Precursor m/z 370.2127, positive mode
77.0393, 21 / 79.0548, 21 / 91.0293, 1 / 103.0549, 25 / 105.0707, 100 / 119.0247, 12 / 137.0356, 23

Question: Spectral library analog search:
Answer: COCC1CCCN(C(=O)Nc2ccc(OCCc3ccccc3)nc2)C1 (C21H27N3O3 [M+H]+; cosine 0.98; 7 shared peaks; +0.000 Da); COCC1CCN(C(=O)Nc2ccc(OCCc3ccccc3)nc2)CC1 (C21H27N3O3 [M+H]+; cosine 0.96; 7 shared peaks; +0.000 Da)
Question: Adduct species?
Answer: [M+H]+
Question: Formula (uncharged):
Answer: C21H27N3O3
Question: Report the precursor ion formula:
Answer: C21H28N3O3+
Question: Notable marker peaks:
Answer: 77.0393 = phenyl
Question: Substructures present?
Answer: alcohol, urea, benzene ring, pyridine, piperidine
Question: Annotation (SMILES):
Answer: c1(NC(=O)N2CCC(C(C)O)CC2)ccc(OCCc2ccccc2)nc1
Question: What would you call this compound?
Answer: 4-(1-hydroxyethyl)-N-[6-(2-phenylethoxy)pyridin-3-yl]piperidine-1-carboxamide
Question: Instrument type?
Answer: Bruker timsTOF Pro 2
Question: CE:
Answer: 60 eV
Question: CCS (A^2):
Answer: 197.6
